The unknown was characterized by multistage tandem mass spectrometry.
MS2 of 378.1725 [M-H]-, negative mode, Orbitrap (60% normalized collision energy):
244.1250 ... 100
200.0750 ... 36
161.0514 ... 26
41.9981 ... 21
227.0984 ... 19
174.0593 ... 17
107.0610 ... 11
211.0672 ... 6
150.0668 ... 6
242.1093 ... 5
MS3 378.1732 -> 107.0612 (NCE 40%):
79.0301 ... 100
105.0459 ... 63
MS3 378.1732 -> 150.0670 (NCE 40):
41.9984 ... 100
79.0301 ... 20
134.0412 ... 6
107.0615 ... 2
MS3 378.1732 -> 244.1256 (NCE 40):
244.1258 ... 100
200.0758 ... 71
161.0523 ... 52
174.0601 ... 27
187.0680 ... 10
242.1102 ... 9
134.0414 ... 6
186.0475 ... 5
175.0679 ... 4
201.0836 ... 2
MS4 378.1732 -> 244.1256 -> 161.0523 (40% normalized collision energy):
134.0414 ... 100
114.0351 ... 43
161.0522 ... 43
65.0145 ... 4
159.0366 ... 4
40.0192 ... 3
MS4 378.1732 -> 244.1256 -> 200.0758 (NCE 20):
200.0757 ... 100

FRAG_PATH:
C21H21FN5O- -(C15H14FN3O)-> C6H7N2-
C21H21FN5O- -(C14H13FN2)-> C7H8N3O-
C21H21FN5O- -(C7H6N2O)-> C14H15FN3- -(C5H9N)-> C9H6FN2-
C21H21FN5O- -(C7H6N2O)-> C14H15FN3- -(C2H6N)-> C12H9FN2-
formula: C21H22FN5O
smiles: O=C(CCc1cncnc1)N1CCCCC1c1ncc(-c2cccc(F)c2)[nH]1
